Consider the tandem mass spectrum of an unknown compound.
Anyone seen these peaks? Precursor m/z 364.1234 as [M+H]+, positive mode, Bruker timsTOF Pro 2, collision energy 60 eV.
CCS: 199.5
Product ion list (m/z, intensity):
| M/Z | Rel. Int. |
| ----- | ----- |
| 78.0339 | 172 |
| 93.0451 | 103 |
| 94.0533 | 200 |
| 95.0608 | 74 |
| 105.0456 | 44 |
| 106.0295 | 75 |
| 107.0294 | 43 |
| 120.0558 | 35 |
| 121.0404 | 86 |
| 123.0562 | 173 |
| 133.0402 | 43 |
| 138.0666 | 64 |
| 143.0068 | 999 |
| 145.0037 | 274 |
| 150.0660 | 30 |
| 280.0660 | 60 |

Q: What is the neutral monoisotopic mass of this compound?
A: 363.1150
Q: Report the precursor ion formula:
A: C18H20ClFN3O2+
Q: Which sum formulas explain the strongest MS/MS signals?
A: 280.0660 C13H12ClFN3O+; 143.0068 C7H5ClF+; 138.0666 C6H8N3O+; 120.0558 C6H6N3+; 107.0294 C7H4F+; 95.0608 C5H7N2+; 93.0451 C5H5N2+; 78.0339 C5H4N+
Q: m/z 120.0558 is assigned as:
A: C6H6N3+
Q: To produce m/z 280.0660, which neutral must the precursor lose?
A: C5H8O
Q: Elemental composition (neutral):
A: C18H19ClFN3O2
Q: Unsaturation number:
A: 10
Q: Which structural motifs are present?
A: amide, benzene ring, pyridine, aryl fluoride, aryl chloride
Q: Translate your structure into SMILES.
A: CC(C)(C)C(=O)Nc1ccc(C(=O)NCc2ccc(F)c(Cl)c2)cn1
